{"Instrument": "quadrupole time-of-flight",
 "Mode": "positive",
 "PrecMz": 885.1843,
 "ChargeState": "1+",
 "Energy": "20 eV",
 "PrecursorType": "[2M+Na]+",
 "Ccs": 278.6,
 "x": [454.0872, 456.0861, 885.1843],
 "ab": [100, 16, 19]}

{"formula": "C20H21N3O4S2", "rdbe": "12"}
